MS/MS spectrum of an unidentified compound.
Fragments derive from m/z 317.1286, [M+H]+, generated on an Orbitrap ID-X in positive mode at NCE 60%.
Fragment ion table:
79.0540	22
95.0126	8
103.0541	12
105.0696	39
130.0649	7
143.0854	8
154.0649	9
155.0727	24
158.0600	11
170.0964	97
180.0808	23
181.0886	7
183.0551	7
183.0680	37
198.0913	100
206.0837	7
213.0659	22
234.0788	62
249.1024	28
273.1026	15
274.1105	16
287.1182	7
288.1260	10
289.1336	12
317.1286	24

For [M+H]+ the neutral molecule weighs 317.1286 - 1.0073 = 316.1213.
Within 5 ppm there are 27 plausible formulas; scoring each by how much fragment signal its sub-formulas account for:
C11H18FN6O2P +0.1 ppm, 97%
C20H16N2O2 +0.5 ppm, 100%
C10H14F2N8O2 +1.7 ppm, 90%
C17H17FN2O3 -3.2 ppm, 85%
C15H17ClN6 +3.2 ppm, 94%
Preferred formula C20H16N2O2 -- +0.5 ppm, RDBE 14, strongest fragment support.
Fragment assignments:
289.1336 C19H17N2O+, loss of carbon monoxide (CO)
274.1105 C18H14N2O+, loss of C2H3O
273.1026 C18H13N2O+, loss of C2H4O
249.1024 C16H13N2O+, loss of C4H4O
234.0788 C15H10N2O+, loss of C5H7O
213.0659 C12H9N2O2+, loss of C8H8
105.0696 C8H9+, loss of C12H8N2O2
Cleavage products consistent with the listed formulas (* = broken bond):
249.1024 *c1nc2ccccc2c(=O)n1-c1ccc(C)cc1C
213.0659 *n1c(-c2ccco2)nc2ccccc2c1=O
105.0696 *c1ccc(C)cc1C
Confirmed: Cc1ccc(-n2c(-c3ccco3)nc3ccccc3c2=O)c(C)c1 (C20H16N2O2).
